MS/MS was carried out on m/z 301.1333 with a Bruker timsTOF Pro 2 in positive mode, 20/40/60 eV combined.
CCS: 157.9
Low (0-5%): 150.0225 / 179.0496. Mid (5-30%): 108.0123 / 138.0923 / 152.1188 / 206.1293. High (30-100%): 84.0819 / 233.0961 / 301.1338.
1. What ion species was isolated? [M+H]+
2. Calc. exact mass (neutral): 300.1256
3. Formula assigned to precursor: C12H21N4O3S+
4. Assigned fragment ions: 233.0961 C9H17N2O3S+, 152.1188 C8H14N3+, 84.0819 C5H10N+
5. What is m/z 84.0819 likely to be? C5H10N+
6. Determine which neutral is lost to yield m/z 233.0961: C3H4N2
7. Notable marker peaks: 84.0819 = tetrahydropyridinium (piperidine type)
8. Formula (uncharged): C12H20N4O3S
9. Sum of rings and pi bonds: 5
10. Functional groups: amide, sulfonamide, piperidine, pyrazole
11. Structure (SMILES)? CS(=O)(=O)NCCC(=O)N1CCCC(n2cccn2)C1
